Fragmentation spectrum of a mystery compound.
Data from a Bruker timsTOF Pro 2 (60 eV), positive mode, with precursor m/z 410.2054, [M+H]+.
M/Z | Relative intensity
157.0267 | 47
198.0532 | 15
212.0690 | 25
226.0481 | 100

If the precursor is [M+H]+, then M = 410.2054 - 1.0073 = 409.1981 Da.
Accurate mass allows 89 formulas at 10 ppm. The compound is C21H26F3N3O2 (+1.0 ppm, 9 rings plus double bonds).
Fragments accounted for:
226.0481 C11H7F3NO+, loss of C10H20N2O
198.0532 C10H7F3N+, loss of C11H20N2O2
Substructure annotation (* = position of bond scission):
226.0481 *C(=O)c1cc2cc(C(F)(F)F)ccc2n1C
198.0532 *c1cc2cc(C(F)(F)F)ccc2n1C
Final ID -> c1(C(F)(F)F)ccc2c(c1)cc(C(=O)N(CC)CC(=O)N1CCCCCC1)n2C | C21H26F3N3O2
